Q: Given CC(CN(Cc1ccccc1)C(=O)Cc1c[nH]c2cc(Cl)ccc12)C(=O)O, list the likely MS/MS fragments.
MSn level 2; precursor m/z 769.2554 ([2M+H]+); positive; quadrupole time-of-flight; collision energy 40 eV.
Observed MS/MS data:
STRONG (> 30 %): 385.131 [C21H22ClN2O3+] 367.121 [C21H20ClN2O2+] | MEDIUM (5–30 %): 254.073 194.119 [C11H16NO2+] 91.055 [C7H7+]
CCS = 271.6
